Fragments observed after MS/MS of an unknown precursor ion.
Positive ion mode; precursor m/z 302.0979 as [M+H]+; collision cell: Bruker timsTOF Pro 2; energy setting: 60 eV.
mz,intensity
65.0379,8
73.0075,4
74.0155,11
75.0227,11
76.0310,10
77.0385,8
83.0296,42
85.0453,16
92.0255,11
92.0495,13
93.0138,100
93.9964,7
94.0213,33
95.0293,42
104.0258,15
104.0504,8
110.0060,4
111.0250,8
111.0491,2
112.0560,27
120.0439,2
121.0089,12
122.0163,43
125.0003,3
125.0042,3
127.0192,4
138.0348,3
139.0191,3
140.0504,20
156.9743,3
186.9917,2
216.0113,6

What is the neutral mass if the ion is [M+H]+? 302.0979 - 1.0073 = 301.0906 Da.
A 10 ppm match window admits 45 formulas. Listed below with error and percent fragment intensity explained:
C10H10F3N7O +2.4 ppm, 96%
C12H16FN3O3S +3.3 ppm, 98%
C14H17ClFNO3 +8.4 ppm, 97%
Both C12H16FN3O3S and C14H17ClFNO3 annotate the same product ions, yet the formula is C12H16FN3O3S (+3.3 ppm, RDBE 6).
Fragments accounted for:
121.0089 C7H2FO+, loss of C5H15N3O2S
95.0293 C6H4F+, loss of C6H13N3O3S
94.0213 C6H3F+, loss of C6H14N3O3S
93.9964 CH4NO2S+, loss of C11H13FN2O
93.0138 C6H2F+, loss of C6H15N3O3S
77.0385 C6H5+, loss of C6H12FN3O3S; phenyl
75.0227 C6H3+, loss of C6H14FN3O3S
73.0075 C6H+, loss of C6H16FN3O3S
Bond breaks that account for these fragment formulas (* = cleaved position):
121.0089 *C(=O)c1ccc(F)c(*)c1
95.0293 *c1ccc(F)c(*)c1
94.0213 *c1ccc(F)c(*)c1
93.9964 *S(=O)(=O)NC
Best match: CNS(=O)(=O)c1cc(C(=O)N2CCNCC2)ccc1F [C12H16FN3O3S]
